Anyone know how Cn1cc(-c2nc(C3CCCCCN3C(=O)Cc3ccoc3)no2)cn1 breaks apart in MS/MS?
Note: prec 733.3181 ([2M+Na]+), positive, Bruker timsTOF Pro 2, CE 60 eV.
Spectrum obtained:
- Abundant (30-100%): 378.155
- Less abundant (5-30%): 98.097,206.119
- Low abundance (0-5%): 173.044,228.100
